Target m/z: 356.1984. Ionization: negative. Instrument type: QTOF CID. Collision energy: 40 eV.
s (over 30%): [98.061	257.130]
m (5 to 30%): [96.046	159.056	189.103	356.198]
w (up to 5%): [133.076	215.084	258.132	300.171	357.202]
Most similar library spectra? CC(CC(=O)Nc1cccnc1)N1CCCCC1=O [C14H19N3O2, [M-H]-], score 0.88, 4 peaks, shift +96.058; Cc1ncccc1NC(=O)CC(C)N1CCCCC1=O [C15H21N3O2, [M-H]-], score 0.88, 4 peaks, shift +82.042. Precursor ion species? [M-H]-. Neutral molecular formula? C20H27N3O3. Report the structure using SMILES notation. CC(CC(=O)Nc1cccc(N2CCCCC2=O)c1)N1CCCCC1=O.
